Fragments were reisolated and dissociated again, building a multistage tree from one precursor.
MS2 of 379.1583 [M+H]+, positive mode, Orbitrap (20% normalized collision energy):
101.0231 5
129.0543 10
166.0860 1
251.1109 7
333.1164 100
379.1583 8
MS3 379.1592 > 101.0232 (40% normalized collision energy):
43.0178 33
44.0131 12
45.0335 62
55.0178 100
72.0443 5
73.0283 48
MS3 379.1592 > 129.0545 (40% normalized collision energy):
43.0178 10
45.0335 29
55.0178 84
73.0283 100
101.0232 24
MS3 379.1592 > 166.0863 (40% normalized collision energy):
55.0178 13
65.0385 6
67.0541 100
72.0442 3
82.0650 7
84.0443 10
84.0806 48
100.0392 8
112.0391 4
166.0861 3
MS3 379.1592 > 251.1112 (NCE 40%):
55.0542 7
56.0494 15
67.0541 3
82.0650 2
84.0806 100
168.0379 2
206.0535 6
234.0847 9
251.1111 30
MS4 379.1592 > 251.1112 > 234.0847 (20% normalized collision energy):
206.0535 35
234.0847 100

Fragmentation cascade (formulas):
C15H22F3N4O4+ -(C11H17F3N4O)-> C4H5O3+
C15H22F3N4O4+ -(C9H13F3N4O)-> C6H9O3+
C15H22F3N4O4+ -(C6H10F3N3O2)-> C9H12NO2+
C15H22F3N4O4+ -(C6H8O3)-> C9H14F3N4O+ -(H3N)-> C9H11F3N3O+
{"formula": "C15H21F3N4O4", "smiles": "CCOC(=O)CCC(=O)N1CCC(n2nc(C(F)(F)F)n(C)c2=O)CC1"}
